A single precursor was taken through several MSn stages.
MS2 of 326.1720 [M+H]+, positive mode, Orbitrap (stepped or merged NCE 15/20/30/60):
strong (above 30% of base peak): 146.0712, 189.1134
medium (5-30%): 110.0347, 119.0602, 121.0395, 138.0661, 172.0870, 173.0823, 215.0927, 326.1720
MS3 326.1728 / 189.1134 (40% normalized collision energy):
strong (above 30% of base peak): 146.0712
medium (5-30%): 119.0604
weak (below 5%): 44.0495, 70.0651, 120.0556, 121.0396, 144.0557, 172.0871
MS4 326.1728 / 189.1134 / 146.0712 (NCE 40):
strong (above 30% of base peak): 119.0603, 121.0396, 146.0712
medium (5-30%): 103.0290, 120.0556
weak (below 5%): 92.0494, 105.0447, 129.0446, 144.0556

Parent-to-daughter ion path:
C16H20N7O+, minus C6H7N3O gives C10H13N4+, minus C2H5N gives C8H8N3+
formula: C16H19N7O
smiles: CCn1cc(NC(=O)N2CCN(c3ccc(C#N)cn3)CC2)cn1
